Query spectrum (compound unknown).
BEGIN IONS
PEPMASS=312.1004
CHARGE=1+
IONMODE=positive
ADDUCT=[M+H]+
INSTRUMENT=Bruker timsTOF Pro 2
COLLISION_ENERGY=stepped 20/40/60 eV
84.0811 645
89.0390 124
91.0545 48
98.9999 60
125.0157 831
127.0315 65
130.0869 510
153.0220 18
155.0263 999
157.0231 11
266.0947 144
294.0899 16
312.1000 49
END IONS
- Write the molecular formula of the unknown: C15H18ClNO4
- Which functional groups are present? carboxylic acid; amide; methoxy; benzene ring; aryl chloride
- Give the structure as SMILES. COc1ccc(Cl)cc1CC(=O)NC1(C(=O)O)CCCC1
